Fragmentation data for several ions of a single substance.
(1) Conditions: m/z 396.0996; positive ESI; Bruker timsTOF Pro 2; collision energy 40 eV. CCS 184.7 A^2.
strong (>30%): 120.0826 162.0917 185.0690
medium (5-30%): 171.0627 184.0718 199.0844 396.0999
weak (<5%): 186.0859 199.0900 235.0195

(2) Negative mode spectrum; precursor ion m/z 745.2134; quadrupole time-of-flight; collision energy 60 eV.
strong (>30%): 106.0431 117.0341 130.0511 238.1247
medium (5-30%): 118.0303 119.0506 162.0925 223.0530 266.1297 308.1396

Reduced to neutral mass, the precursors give 373.1104 from 396.0996 as [M+Na]+, 373.1103 from 745.2134 as [2M-H]-.
Which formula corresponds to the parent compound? C18H19N3O4S
Which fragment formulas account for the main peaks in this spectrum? from the [M+Na]+ precursor, 199.0900 C9H15N2OS+, 199.0844 C10H12N2NaO+, 185.0690 C9H10N2NaO+, 162.0917 C10H12NO+
Q: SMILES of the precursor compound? CC(=O)Nc1cccc(C(C)NS(=O)(=O)Cc2noc3ccccc23)c1
Any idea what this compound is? N-(3-{1-[(1,2-benzoxazol-3-yl)methanesulfonamido]ethyl}phenyl)acetamide
